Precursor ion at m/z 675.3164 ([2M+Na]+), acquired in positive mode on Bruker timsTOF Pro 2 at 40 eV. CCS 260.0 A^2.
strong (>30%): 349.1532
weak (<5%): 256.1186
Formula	C19H22N2O3
Fragments	349.1532 C19H22N2NaO3+
